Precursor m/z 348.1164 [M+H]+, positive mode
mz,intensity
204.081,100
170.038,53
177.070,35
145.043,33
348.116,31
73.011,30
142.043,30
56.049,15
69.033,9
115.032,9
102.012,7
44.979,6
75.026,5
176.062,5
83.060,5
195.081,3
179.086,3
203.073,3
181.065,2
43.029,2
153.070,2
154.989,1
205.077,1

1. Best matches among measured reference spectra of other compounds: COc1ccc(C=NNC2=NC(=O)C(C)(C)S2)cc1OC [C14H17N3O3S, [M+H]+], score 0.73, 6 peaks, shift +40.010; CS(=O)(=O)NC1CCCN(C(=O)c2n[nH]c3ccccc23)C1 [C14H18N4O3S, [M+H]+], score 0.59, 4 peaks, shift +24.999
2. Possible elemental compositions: C12H18F5N3OS (+0.1 ppm), C20H17N3OS (-0.3 ppm), C10H21ClF2N5O2P (+0.5 ppm); 39 CHNOPSFCl formulas within 5 ppm
3. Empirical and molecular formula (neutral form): C20H17N3OS
4. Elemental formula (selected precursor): C20H18N3OS+
5. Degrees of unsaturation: 14
6. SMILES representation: CCC1SC(NN=Cc2c3ccccc3cc3ccccc23)=NC1=O
7. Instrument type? Orbitrap ID-X
8. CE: merged NCE 20/30/60
